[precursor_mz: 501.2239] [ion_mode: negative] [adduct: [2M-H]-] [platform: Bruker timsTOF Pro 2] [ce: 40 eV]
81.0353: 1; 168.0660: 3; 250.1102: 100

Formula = C13H17NO4
Precursor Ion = C26H33N2O8-
Smiles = Cc1ccoc1C(=O)NC1CCC(C(=O)O)CC1
